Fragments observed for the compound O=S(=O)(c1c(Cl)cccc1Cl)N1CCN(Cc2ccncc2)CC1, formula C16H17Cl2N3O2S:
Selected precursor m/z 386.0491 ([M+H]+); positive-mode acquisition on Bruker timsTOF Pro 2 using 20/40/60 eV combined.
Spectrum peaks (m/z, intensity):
s [above 30% of base peak]: m/z 80.0494; 135.0920; 386.0490
m [5-30%]: m/z 83.0603; 92.0492; 93.0572; 97.0760; 106.0651; 107.0616; 121.0760; 177.1261; 307.0069
w [below 5%]: m/z 68.0498; 120.0684; 176.1191
Ion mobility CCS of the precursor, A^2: 186.6
